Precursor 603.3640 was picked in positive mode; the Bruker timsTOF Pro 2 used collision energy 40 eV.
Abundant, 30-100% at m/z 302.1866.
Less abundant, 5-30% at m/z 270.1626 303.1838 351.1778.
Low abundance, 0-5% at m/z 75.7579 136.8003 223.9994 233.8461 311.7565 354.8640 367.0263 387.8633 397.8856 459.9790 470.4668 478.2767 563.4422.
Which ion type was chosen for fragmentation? [2M+H]+. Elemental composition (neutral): C17H23N3O2. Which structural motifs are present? amide; pyridine. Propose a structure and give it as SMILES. CC(C)(CNC(=O)c1cnc2cc[nH]c2c1)C1CCOCC1. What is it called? N-[2-methyl-2-(oxan-4-yl)propyl]-1H-pyrrolo[3,2-b]pyridine-6-carboxamide.
